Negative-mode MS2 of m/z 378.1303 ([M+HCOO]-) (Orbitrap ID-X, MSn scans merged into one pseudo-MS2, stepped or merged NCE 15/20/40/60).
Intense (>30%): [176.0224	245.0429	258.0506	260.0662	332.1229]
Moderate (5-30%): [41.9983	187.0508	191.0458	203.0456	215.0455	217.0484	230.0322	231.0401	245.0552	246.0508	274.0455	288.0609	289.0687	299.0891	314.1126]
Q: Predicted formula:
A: C16H19N3O5
Q: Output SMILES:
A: COC1=Cc2c(nc3n(c2=O)C(C)C(=O)NC3(O)C(C)C)OC=C1
